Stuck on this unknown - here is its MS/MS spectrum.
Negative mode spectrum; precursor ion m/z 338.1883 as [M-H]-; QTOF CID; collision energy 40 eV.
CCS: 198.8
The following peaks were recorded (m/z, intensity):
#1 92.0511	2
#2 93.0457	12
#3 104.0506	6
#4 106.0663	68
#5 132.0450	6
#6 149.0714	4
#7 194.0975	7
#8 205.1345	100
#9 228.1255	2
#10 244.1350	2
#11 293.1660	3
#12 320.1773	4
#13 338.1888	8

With [M-H]- as the ion type, we get M = 338.1883 + 1.0073 = 339.1956.
Accurate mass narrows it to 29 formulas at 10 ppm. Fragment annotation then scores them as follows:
C17H26FN3O3 -0.7 ppm, 97%
C20H25N3O2 +2.7 ppm, 100%
C13H22FN9O +7.2 ppm, 97%
Parsimony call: C20H25N3O2 (+2.7 ppm, RDBE 10) beats C11H27FN7O2P, which covers the fragments equally but needs more heteroatom kinds.
Annotated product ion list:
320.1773 C20H22N3O-, loss of water (H2O)
205.1345 C12H17N2O-, loss of C8H7NO
149.0714 C8H9N2O-, loss of C12H15NO
132.0450 C8H6NO-, loss of C12H18N2O
106.0663 C7H8N-, loss of C13H16N2O2
104.0506 C7H6N-, loss of C13H18N2O2
Record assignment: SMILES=CCC(C)NC(=O)c1ccc(NC(=O)CCc2ccncc2)c(C)c1; formula=C20H25N3O2
